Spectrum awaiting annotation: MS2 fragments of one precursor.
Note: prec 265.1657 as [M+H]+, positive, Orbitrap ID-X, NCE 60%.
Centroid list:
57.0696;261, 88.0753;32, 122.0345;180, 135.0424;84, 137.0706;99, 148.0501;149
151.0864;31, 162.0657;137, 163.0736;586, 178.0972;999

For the [M+H]+ case the neutral comes to 265.1657 - 1.0073 = 264.1584 Da.
Only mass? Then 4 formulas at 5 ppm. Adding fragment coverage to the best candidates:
C13H20N4O2 -0.8 ppm, 100%
C13H28OS2 +1.0 ppm, 10%
C8H21ClN8 +2.5 ppm, 50%
C12H24O6 +4.3 ppm, 10%
Checked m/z 88.0753 again - fits C4H10NO+ under C13H20N4O2, nothing fits under C8H21ClN8.
We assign C13H20N4O2, which fits the MS/MS peaks best (-0.8 ppm; RDBE = 6).
Consistent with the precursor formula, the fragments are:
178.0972 C9H12N3O+, loss of morpholine (C4H9NO)
163.0736 C8H9N3O+, loss of C5H12NO
162.0657 C8H8N3O+, loss of C5H13NO
148.0501 C7H6N3O+, loss of C6H15NO
135.0424 C6H5N3O+, loss of C7H16NO
122.0345 C5H4N3O+, loss of C8H17NO
88.0753 C4H10NO+, loss of C9H11N3O
57.0696 C4H9+, loss of C9H12N4O2; butyl cation
Assigned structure CC(C)(C)c1ncc(NC(=O)N2CCOCC2)cn1; molecular formula C13H20N4O2.
